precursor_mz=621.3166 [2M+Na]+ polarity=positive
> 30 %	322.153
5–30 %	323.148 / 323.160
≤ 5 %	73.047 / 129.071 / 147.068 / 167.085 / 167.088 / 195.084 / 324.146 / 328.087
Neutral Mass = 299.1634
Formula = C17H21N3O2
Fragments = 322.153 C17H21N3NaO2+
Rdbe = 9
Smiles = Cc1noc(CCC(=O)N2CCCC(C)c3ccccc32)n1
Name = 3-(3-methyl-1,2,4-oxadiazol-5-yl)-1-(5-methyl-2,3,4,5-tetrahydro-1H-1-benzazepin-1-yl)propan-1-one
Instrument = Bruker timsTOF Pro 2
Collision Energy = 60 eV
Ccs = 248.1
